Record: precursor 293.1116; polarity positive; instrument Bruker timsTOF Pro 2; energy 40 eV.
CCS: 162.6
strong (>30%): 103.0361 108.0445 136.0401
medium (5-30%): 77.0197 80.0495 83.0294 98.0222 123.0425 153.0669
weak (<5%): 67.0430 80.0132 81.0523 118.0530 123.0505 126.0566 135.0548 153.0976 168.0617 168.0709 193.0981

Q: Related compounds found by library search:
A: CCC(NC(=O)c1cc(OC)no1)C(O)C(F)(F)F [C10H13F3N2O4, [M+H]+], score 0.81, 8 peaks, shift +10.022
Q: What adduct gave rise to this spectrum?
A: [M+H]+
Q: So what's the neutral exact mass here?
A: 292.1035
Q: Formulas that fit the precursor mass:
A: C13H19F2O3P (+1.2 ppm), C12H15F3N2O3 (+2.9 ppm), C8H14F2N8S (+4.5 ppm), C16H18FO2P (+5.1 ppm), C7H13F5N6O (-9.5 ppm); 37 CHNOPSFCl formulas within 10 ppm
Q: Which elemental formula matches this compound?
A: C12H15F3N2O3
Q: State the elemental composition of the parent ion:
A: C12H16F3N2O3+
Q: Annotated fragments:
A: 123.0425 C5H6F3+, 108.0445 C6H6NO+, 103.0361 C5H5F2+, 98.0222 C2H3F3N+, 80.0495 C5H6N+
Q: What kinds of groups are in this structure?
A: amide, alcohol, trifluoromethyl
Q: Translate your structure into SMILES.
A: CCC(NC(=O)c1cc(C2CC2)no1)C(O)C(F)(F)F
